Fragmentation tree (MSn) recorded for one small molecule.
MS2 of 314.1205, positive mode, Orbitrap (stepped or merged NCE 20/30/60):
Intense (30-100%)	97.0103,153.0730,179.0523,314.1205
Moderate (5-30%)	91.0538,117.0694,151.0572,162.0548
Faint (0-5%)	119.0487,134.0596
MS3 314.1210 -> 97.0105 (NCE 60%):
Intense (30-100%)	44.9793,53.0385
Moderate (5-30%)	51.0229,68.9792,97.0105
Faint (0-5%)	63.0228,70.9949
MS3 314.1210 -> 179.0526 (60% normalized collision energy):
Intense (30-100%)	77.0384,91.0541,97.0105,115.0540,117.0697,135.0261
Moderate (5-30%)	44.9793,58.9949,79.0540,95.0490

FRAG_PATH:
C18H20NO2S+ -(C13H15NO2)-> C5H5S+
C18H20NO2S+ -(C8H9NO)-> C10H11OS+
What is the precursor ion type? [M+H]+. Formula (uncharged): C18H19NO2S. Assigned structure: CC(=O)c1cccc(NC(=O)c2csc3c2CCC(C)C3)c1.
